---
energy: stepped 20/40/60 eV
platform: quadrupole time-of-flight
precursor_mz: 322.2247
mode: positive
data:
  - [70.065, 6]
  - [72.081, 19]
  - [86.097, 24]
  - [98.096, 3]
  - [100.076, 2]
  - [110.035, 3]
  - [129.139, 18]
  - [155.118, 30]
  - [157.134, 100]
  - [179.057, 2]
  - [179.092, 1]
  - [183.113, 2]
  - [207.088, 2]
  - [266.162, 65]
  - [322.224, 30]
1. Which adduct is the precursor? [M+H]+
2. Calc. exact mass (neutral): 321.2165
3. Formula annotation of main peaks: 266.162 C12H20N5O2+; 157.134 C8H17N2O+; 155.118 C8H15N2O+; 129.139 C7H17N2+; 86.097 C5H12N+; 72.081 C4H10N+; 70.065 C4H8N+
4. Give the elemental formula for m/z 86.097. C5H12N+
5. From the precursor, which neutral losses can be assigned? C4H8 (butene) to 266.162
6. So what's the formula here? C16H27N5O2
7. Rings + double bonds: 6
8. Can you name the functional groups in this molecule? lactam, urea, pyrazole
9. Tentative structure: CCCN1CCCN(C(=O)Nc2cnn(C(C)(C)C)c2)CC1=O
